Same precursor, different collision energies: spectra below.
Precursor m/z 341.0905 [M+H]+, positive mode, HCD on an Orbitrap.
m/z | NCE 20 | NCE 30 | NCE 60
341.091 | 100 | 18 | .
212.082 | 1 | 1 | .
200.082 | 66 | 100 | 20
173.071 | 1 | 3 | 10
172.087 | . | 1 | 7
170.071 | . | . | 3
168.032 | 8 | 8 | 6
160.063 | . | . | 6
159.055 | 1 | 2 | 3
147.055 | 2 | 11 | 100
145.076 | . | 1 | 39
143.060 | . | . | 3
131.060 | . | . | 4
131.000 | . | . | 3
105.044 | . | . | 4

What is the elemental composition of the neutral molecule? C16H13ClN6O
Report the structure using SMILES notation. O=c1ccc(-c2ccncc2)nn1C1CN(c2ncc(Cl)cn2)C1
